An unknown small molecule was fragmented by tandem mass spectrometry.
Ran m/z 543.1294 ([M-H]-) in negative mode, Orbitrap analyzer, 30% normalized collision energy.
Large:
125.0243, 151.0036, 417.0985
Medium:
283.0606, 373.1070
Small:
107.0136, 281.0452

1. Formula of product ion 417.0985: C24H17O7-
2. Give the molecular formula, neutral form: C30H24O10
3. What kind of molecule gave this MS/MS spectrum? Flavonoids / Biflavonoids and polyflavonoids
4. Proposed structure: O=C1c2c(O)cc(O)cc2OC(c2ccc(O)cc2)C1c1c(O)cc(O)c2c1OC(c1ccc(O)cc1)C(O)C2
